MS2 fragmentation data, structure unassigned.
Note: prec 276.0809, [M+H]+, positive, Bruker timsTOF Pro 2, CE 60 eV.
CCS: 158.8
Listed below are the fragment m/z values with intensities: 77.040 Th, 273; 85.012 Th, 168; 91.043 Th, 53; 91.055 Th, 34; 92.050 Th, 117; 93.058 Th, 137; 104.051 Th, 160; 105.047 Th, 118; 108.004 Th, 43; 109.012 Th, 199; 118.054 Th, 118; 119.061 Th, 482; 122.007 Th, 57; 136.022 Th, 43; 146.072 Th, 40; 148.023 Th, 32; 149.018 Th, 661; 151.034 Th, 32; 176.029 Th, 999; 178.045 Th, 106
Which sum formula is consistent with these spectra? C13H13N3O2S
Structure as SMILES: CC1CC(Sc2ncn(-c3ccccc3)n2)C(=O)O1
